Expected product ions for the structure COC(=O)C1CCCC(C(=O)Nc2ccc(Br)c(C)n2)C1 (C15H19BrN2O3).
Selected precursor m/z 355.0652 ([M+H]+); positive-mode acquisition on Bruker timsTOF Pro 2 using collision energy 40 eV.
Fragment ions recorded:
- (323.040,0.05) C14H16BrN2O2+
- (295.046,0.04) C13H16BrN2O+
- (277.034,0.06) C13H14BrN2+
- (212.967,0.10) C7H6BrN2O+
- (186.987,0.42) C6H8BrN2+
- (169.961,0.06) C6H5BrN+
- (141.092,0.10) C8H13O2+
- (109.066,0.20) C7H9O+
- (81.070,1.00) C6H9+
- (79.054,0.09) C6H7+
CCS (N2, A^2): 171.7
